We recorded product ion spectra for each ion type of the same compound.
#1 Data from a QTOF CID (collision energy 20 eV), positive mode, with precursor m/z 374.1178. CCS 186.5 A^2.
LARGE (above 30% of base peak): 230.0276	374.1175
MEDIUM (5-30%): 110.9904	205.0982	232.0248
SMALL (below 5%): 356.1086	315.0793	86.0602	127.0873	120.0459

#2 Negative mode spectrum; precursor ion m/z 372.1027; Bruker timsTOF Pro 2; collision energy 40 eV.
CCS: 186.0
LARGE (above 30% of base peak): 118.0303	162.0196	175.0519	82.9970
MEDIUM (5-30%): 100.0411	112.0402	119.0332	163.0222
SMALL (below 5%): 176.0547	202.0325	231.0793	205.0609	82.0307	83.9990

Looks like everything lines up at 373.1105 from 374.1178 as [M+H]+, 373.1100 from 372.1027 as [M-H]- neutral.
{"formula": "C18H19N3O4S", "fragments": "from the [M+H]+ precursor, 230.0276 C12H8NO2S+; 205.0982 C11H13N2O2+; 110.9904 C5H3OS+", "smiles": "CNC(=O)C1CN(C(=O)c2cccc(NC(=O)c3cccs3)c2)CCO1"}
